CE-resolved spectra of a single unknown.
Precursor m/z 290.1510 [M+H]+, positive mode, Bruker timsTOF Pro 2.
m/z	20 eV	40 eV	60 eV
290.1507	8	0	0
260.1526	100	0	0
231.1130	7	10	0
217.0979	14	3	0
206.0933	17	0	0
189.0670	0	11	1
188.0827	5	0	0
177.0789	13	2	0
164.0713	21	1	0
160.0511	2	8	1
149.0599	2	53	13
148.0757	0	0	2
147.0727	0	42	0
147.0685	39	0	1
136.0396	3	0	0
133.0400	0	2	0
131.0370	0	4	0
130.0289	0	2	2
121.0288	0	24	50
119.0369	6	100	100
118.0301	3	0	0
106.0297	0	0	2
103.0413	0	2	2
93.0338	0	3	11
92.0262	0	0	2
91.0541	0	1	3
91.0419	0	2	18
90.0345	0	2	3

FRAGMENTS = 206.0933 C10H12N3O2+, 189.0670 C10H9N2O2+, 93.0338 C6H5O+
FORMULA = C15H19N3O3
SMILES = CCOc1ccc(-c2nonc2NC(=O)CC(C)C)cc1
NAME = N-[4-(4-ethoxyphenyl)-1,2,5-oxadiazol-3-yl]-3-methylbutanamide
